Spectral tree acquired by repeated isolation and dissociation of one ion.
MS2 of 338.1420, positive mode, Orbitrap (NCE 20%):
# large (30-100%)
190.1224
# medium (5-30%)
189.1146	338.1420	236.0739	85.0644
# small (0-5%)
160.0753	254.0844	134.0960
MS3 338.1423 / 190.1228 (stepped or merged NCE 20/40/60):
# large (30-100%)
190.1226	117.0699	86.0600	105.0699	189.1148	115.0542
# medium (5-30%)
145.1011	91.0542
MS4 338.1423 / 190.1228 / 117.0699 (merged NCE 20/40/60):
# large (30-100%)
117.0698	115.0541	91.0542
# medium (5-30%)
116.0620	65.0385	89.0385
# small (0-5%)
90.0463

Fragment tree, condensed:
C17H24NO4S+, minus C5H8O3S gives C12H16NO+, minus C3H7NO gives C9H9+
Question: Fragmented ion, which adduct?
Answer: [M+H]+
Question: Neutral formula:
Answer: C17H23NO4S
Question: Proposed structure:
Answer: CC(C(=O)N1CCc2ccccc2C1)S(=O)(=O)C1CCOCC1
